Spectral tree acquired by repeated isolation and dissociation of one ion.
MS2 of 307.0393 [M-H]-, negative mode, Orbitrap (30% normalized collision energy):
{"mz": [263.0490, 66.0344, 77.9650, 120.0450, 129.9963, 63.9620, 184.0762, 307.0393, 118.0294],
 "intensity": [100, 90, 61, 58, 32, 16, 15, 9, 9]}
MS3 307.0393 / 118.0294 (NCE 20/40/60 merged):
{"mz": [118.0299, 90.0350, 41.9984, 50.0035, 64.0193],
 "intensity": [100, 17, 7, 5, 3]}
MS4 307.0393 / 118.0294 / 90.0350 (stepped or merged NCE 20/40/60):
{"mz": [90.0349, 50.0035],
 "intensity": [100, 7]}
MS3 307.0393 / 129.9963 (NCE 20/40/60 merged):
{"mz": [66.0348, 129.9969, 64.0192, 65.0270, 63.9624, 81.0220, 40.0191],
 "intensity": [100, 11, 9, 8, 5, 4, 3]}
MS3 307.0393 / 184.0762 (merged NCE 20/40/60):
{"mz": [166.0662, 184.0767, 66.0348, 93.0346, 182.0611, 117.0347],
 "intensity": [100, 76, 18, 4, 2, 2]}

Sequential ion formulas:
C13H11N2O5S-, minus C6H7NO4S gives C7H4NO-, minus CO gives C6H4N-
C13H11N2O5S-, minus C9H7NO3 gives C4H4NO2S-
Formula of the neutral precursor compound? C13H12N2O5S
What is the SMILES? O=C(O)c1cc(S(=O)(=O)NC2COc3ccccc32)c[nH]1
